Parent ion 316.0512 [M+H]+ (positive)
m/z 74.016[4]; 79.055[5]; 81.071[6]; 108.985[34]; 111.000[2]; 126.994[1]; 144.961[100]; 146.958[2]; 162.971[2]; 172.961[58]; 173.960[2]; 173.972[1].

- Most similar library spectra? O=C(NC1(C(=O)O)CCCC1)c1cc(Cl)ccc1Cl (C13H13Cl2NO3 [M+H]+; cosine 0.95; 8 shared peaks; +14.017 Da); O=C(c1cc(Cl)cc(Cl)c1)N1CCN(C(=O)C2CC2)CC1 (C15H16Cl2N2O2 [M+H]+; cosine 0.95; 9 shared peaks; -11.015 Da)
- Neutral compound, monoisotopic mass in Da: 315.0429
- Formulas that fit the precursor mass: C6H13ClF3N3O6 (-1.8 ppm), C8H12F2N3O6P (+2.4 ppm), C14H15Cl2NO3 (+3.3 ppm), C13H9N5O3S (+4.2 ppm), C10H5N9O4 (-8.0 ppm); 71 CHNOPSFCl formulas within 10 ppm
- Suggest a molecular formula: C14H15Cl2NO3
- What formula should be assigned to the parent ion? C14H16Cl2NO3+
- If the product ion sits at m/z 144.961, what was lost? C8H13NO3
- What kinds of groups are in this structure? carboxylic acid; amide; benzene ring; aryl chloride
- Inferred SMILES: O=C(NC1CCC(C(=O)O)CC1)c1cccc(Cl)c1Cl
- Instrument: Bruker timsTOF Pro 2
- Collision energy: 60 eV
- Collision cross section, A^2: 166.1
